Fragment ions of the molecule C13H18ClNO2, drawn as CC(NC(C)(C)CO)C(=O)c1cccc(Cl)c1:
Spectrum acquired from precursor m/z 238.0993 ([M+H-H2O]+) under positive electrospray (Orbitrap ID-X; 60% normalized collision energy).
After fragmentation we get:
strong (>30%): 166.0416 [C9H9ClN+] 139.0307 [C8H8Cl+] 132.0806 [C9H10N+] 131.0728 [C9H9N+] 130.0650 [C9H8N+] 103.0540 [C8H7+] 55.0541 [C4H7+]
medium (5-30%): 167.0497 150.0230 [C9H7Cl+] 115.0541 [C9H7+] 71.0728 [C4H9N+] 56.0493 [C3H6N+]
